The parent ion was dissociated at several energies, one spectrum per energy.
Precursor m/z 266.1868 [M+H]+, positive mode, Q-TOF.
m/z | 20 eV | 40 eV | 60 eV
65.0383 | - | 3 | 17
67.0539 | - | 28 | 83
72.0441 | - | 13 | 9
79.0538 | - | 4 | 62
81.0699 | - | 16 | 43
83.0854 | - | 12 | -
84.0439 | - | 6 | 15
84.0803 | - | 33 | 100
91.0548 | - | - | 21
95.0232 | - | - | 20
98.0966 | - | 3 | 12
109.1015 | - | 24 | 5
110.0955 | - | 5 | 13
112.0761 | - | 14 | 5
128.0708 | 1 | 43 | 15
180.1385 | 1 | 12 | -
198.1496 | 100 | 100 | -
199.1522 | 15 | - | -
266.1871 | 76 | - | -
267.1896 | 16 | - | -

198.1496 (C11H20NO2+) is most intense at low collision energy but is overtaken by 84.0803 (C5H10N+) at high collision energy.
- Key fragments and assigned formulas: 198.1496 C11H20NO2+, 180.1385 C11H18NO+, 128.0708 C6H10NO2+, 112.0761 C6H10NO+, 110.0955 C7H12N+, 109.1015 C8H13+, 98.0966 C6H12N+, 84.0803 C5H10N+
- Which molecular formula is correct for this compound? C14H23N3O2
- SMILES: c1cncn1CCC(=O)N1CCCCC1CC(C)O
- Identity: 1-[2-(2-hydroxypropyl)piperidin-1-yl]-3-(1H-imidazol-1-yl)propan-1-one
